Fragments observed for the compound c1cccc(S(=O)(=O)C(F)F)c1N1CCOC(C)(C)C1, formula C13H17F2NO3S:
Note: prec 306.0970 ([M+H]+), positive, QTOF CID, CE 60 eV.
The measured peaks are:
over 30%: 132.081; 104.050; 77.039; 144.082; 118.066; 117.058; 130.066; 131.074; 91.055
5 to 30%: 136.022; 115.055; 146.097; 106.066; 109.011; 105.071; 160.113
